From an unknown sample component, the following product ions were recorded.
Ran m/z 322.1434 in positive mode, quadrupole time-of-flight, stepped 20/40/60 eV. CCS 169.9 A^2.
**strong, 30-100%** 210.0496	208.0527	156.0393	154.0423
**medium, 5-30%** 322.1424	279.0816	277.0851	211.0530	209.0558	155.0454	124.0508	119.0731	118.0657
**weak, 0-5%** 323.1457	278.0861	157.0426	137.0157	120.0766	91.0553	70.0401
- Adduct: [M+H]+
- What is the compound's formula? C15H20ClN5O
- Annotation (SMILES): CN(C)C(CNC(=O)CCn1cncn1)c1ccccc1Cl
